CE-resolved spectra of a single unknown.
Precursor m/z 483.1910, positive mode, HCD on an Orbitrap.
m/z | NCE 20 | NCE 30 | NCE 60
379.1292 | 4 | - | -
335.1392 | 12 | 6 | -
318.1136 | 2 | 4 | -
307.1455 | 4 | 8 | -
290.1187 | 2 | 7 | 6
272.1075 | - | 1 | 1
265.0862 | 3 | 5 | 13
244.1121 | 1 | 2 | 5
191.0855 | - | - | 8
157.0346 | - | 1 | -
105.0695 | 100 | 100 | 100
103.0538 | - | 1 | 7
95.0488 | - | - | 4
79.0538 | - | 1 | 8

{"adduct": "[M+H]+", "fragments": "335.1392 C20H19N2O3+; 105.0695 C8H9+", "formula": "C29H26N2O5", "smiles": "Cc1noc(-c2ccc(-c3ccc(C4(C(=O)O)CC4)cc3)cc2)c1NC(=O)OC(C)c1ccccc1"}
